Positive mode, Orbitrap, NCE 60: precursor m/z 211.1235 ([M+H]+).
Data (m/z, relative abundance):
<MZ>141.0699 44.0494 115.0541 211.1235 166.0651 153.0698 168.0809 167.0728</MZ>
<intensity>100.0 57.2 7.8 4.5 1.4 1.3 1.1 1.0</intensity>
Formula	C14H14N2
Class	Benzenoids / Naphthalenes
Name	naphazoline
Smiles	c1ccc2c(CC3=NCCN3)cccc2c1
